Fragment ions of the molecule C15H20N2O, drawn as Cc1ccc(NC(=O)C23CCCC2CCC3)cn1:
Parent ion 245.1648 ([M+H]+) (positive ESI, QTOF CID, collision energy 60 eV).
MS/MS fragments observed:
67.0544, int 100 (C5H7+) | 109.1019, int 32 (C8H13+) | 109.0766, int 32 (C6H9N2+) | 81.0700, int 30 (C6H9+) | 82.0655, int 19 (C5H8N+) | 79.0544, int 16 (C6H7+) | 110.0608, int 14 (C6H8NO+) | 65.0388, int 14 (C5H5+) | 92.0499, int 7 (C6H6N+) | 77.0385, int 7 (C6H5+) | 80.0491, int 6 (C5H6N+) | 93.0448, int 5 (C5H5N2+)
CCS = 163.7
